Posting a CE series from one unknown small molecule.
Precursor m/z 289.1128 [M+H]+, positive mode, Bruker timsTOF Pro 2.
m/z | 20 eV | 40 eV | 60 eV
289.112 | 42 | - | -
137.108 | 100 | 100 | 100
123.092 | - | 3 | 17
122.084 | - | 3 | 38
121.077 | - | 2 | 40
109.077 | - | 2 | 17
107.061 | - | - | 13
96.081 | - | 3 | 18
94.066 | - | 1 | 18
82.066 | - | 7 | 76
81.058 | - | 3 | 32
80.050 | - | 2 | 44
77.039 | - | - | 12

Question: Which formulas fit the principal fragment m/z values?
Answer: 137.108 C8H13N2+; 123.092 C7H11N2+; 122.084 C7H10N2+; 121.077 C7H9N2+; 109.077 C6H9N2+; 107.061 C6H7N2+; 94.066 C6H8N+; 80.050 C5H6N+
Question: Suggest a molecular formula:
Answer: C14H16N4OS
Question: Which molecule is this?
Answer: 3-(thiophen-3-yl)-5-[1-(1,3,5-trimethyl-1H-pyrazol-4-yl)ethyl]-1,2,4-oxadiazole
Question: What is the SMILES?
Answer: Cc1nn(C)c(C)c1C(C)c1nc(-c2ccsc2)no1
